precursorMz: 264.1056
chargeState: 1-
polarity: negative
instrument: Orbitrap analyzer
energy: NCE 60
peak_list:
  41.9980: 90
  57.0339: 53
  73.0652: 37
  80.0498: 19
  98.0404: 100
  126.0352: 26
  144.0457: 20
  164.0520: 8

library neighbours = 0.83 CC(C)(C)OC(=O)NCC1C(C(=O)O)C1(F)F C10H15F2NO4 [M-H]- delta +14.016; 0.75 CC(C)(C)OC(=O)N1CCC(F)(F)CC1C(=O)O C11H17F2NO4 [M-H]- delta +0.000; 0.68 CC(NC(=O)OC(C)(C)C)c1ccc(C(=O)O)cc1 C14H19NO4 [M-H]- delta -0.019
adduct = [M-H]-
formula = C11H17F2NO4
smiles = CC(C)(C)OC(=O)N1CC(F)(F)CC1(C)C(=O)O
